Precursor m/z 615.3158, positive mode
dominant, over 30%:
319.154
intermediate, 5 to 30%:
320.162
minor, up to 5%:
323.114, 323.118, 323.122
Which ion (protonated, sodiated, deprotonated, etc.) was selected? [2M+Na]+. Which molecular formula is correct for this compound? C17H20N4O. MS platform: Bruker timsTOF Pro 2. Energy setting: 20 eV. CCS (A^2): 250.9.
